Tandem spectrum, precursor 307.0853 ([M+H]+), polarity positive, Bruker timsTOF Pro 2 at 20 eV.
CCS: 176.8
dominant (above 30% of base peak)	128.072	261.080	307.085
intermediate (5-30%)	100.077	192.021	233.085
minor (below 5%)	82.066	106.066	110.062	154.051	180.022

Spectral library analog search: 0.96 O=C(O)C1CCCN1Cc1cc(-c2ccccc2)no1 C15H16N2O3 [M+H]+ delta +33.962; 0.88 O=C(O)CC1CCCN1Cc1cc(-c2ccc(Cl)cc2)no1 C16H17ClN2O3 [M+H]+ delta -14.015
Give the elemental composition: C15H15ClN2O3
Peak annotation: 261.080 C14H14ClN2O+; 233.085 C13H14ClN2+; 192.021 C10H7ClNO+; 128.072 C6H10NO2+; 100.077 C5H10NO+
Structure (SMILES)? O=C(O)C1CCCN1Cc1cc(-c2ccc(Cl)cc2)no1
